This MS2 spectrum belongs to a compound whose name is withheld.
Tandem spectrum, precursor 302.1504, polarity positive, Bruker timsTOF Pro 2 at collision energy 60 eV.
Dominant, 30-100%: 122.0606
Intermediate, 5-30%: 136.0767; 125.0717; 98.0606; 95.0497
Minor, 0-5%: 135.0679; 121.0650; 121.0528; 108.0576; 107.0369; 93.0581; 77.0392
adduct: [M+H]+
formula: C16H19N3O3
smiles: COc1ccc(NC(=O)CCn2cnc(C)c(C)c2=O)cc1
